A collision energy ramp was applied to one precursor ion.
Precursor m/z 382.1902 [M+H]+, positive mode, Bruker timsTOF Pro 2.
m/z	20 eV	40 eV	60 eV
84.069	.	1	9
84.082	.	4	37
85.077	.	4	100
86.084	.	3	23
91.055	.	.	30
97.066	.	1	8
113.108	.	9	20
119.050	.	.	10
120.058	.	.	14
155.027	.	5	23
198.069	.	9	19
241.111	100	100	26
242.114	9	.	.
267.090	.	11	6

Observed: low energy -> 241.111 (C12H18ClN2O+) base peak; high energy -> 85.077 (C4H9N2+) base peak.
- Which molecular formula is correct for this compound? C19H28ClN3O3
- What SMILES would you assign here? C(NC(=O)N1CCN(CCOc2ccccc2Cl)CC1)C1CCCOC1
- What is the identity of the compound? 4-[2-(2-chlorophenoxy)ethyl]-N-[(oxan-3-yl)methyl]piperazine-1-carboxamide
